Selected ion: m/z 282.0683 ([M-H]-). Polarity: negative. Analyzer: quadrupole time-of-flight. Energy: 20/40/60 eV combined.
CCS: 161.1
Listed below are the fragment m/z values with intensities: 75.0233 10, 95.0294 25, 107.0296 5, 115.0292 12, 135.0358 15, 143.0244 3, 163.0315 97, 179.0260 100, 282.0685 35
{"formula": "C15H10FN3O2", "groups": "amide; benzene ring; aryl fluoride", "name": "2-fluoro-N-(4-phenyl-1,2,5-oxadiazol-3-yl)benzamide", "smiles": "n1onc(NC(=O)c2ccccc2F)c1-c1ccccc1"}
